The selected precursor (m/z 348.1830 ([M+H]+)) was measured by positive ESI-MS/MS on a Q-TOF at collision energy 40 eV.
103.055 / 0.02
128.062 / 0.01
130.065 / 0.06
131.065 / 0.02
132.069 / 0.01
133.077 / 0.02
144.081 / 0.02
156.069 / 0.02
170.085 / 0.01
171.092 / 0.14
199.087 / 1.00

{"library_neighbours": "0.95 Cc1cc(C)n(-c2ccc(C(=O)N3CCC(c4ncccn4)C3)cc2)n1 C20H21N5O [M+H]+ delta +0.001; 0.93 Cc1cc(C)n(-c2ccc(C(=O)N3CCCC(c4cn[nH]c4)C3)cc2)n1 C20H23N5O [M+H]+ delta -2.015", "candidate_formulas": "C20H21N5O (+3.2 ppm), C12H22F5N5O (+3.7 ppm), C14H28F3NO3S (+4.4 ppm), C12H25N7O3S (+5.1 ppm); 37 CHNOPSFCl formulas within 10 ppm", "formula": "C20H21N5O", "smiles": "Cc1cc(C)n(-c2ccc(C(=O)N3CCC(c4cnccn4)C3)cc2)n1"}
